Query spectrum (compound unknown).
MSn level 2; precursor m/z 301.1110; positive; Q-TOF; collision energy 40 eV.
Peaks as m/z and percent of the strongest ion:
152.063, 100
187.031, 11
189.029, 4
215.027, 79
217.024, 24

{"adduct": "[M+H]+", "neutral_mass": "300.1029", "formula": "C17H17ClN2O", "groups": "amide, primary amine, benzene ring, pyrrolidine, aryl chloride", "smiles": "NC1CCN(C(=O)c2cc(-c3ccccc3)ccc2Cl)C1"}
